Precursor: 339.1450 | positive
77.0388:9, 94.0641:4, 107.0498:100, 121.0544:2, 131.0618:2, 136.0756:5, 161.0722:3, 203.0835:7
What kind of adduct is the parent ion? [M+H]+
Suggest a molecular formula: C18H18N4O3
Formula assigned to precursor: C18H19N4O3+
Ring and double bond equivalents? 12
2D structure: COc1ccccc1C(NC(=O)Nc1ccccc1)c1noc(C)n1
Instrument: Bruker timsTOF Pro 2
Which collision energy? 40 eV
CCS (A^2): 267.5
